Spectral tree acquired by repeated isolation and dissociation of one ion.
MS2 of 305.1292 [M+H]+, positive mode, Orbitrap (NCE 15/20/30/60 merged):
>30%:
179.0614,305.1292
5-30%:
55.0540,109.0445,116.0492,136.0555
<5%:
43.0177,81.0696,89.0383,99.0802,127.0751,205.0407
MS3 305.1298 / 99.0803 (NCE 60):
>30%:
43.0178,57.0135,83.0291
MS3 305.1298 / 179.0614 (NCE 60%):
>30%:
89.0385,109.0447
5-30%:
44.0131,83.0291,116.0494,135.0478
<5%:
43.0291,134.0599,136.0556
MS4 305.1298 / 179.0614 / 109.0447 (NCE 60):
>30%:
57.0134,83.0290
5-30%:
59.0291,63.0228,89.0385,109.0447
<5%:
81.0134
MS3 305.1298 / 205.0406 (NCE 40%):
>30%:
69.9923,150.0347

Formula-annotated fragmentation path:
C16H18FN2O3+, minus C10H7FN2O2 gives C6H11O+
C16H18FN2O3+, minus C7H10O2 gives C9H8FN2O+
C16H18FN2O3+, minus C6H12O gives C10H6FN2O2+
1. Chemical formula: C16H17FN2O3
2. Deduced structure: c1oc(NC(=O)C2CCOC(C)C2)nc1-c1ccccc1F
